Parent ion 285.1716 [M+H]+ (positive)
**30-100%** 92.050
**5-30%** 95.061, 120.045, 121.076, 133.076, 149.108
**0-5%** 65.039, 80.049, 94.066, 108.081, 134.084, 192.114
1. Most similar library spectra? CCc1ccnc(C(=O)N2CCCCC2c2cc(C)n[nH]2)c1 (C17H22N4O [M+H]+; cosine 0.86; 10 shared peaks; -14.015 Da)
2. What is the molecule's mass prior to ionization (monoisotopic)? 284.1637
3. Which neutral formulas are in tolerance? C13H21FN4O2 (-1.9 ppm), C16H20N4O (+2.2 ppm), C12H25FO6 (+2.8 ppm), C16H28S2 (+3.8 ppm), C15H25ClN2O (-4.3 ppm); 17 CHNOPSFCl formulas within 10 ppm
4. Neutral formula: C16H20N4O
5. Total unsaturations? 9
6. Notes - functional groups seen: amide, pyridine, piperidine, pyrazole
7. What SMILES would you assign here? Cn1nccc1C1CCCCN1C(=O)c1cccc(C)n1
8. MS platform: Bruker timsTOF Pro 2
9. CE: 40 eV
10. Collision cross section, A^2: 172.1
